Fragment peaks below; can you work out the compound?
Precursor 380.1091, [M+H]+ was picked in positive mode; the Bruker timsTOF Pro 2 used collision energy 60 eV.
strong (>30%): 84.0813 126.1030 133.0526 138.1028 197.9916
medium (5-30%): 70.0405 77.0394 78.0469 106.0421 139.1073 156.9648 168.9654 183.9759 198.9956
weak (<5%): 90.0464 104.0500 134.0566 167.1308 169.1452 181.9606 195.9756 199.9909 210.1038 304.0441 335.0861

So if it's [M+H]+, the molecule itself is 380.1091 - 1.0073 = 379.1018 Da.
The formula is C16H22BrN5O (+2.8 ppm, RDBE 8).
Reading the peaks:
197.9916 C8H9BrN+, loss of C8H14N4O
183.9759 C7H7BrN+, loss of C9H16N4O
168.9654 C7H6Br+, loss of C9H17N5O
156.9648 C6H6Br+, loss of C10H17N5O
138.1028 C7H12N3+, loss of C9H11BrN2O
126.1030 C6H12N3+, loss of C10H11BrN2O
106.0421 C5H4N3+, loss of C11H19BrN2O
78.0469 C6H6+, loss of C10H17BrN5O
77.0394 C6H5+, loss of C10H18BrN5O; phenyl
Spectrum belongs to 2-(3-bromophenyl)-2-{[(5-tert-butyl-1H-1,2,4-triazol-3-yl)methyl](methyl)amino}acetamide (C16H22BrN5O); structure given as CN(Cc1n[nH]c(C(C)(C)C)n1)C(C(N)=O)c1cccc(Br)c1.
